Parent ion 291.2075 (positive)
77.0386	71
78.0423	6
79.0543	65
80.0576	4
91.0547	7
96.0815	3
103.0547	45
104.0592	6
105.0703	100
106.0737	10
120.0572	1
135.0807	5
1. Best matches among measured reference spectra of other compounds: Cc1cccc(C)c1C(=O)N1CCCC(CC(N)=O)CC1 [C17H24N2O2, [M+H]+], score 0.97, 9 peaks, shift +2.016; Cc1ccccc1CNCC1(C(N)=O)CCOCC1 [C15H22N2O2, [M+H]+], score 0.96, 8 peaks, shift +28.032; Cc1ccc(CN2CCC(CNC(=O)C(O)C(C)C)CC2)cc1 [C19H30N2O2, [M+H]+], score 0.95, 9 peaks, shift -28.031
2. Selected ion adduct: [M+H]+
3. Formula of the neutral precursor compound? C17H26N2O2
4. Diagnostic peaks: 91.0547 = benzyl/tropylium; 77.0386 = phenyl
5. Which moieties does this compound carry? amide, methoxy, tertiary amine, benzene ring, piperidine
6. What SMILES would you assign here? COc1cccc(CN2CCC(CNC(C)=O)CC2)c1C
7. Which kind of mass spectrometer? Bruker timsTOF Pro 2
8. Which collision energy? 60 eV
9. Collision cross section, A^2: 169.8
